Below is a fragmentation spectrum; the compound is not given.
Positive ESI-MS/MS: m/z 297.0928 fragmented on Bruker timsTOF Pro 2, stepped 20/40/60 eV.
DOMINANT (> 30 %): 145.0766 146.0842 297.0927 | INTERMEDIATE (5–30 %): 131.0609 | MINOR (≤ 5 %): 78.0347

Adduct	[M+H]+
Neutral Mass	296.0844
Precursor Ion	C14H13N6S+
Fragments	146.0842 C9H10N2+; 145.0766 C9H9N2+; 131.0609 C8H7N2+
Formula	C14H12N6S
Rdbe	12
Groups	aniline nitrogen, nitrile, thioether, pyridine, imidazole, pyrimidine
Smiles	Cc1nc2ccccn2c1CSc1ncc(C#N)c(N)n1
